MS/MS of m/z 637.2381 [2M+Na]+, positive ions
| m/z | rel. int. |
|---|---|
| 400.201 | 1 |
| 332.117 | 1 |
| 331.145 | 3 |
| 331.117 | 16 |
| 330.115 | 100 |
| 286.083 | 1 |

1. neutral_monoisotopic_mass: 307.1242
2. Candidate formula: C16H21NO3S
3. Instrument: Bruker timsTOF Pro 2
4. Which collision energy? stepped 20/40/60 eV
5. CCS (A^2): 251.8
